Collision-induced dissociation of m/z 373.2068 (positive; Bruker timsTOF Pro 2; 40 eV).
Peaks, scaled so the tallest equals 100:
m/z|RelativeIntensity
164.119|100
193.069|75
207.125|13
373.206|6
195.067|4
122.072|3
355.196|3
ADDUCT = [M+H]+
FORMULA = C20H28N4OS
SMILES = C1CCCc2nnc(CCNC(=O)c3cc4c(s3)CCCCCC4)n2C1
